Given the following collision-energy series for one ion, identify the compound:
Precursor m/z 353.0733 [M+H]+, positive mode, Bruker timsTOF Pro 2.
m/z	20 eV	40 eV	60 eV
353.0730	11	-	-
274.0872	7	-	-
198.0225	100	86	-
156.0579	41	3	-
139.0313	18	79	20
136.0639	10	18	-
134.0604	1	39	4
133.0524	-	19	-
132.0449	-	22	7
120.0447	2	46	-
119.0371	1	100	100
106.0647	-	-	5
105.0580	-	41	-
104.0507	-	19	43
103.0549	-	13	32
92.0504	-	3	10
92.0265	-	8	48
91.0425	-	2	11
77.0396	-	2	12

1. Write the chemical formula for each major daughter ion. 198.0225 C8H8NO3S+, 156.0579 C8H11ClN+, 139.0313 C8H8Cl+, 136.0639 C7H8N2O+, 134.0604 C8H8NO+, 132.0449 C8H6NO+, 120.0447 C7H6NO+, 105.0580 C7H7N+
2. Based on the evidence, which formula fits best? C16H17ClN2O3S
3. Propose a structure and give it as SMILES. CS(=O)(=O)Nc1ccccc1C(=O)NCCc1ccc(Cl)cc1
